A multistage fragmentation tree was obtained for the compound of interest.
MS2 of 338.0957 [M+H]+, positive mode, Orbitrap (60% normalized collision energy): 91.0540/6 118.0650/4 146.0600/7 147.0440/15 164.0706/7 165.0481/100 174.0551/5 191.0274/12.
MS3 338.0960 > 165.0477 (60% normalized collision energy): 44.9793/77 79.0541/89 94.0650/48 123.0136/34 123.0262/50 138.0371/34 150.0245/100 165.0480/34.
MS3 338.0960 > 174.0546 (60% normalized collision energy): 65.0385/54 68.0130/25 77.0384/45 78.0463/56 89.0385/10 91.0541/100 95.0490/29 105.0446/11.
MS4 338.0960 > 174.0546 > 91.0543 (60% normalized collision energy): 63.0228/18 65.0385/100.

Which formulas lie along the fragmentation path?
C18H16N3O2S+ -(C10H7NO2)-> C8H9N2S+
C18H16N3O2S+ -(C8H8N2S)-> C10H8NO2+
1. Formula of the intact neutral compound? C18H15N3O2S
2. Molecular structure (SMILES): Cc1ccc2nc(NC(=O)Cc3noc4ccc(C)cc34)sc2c1
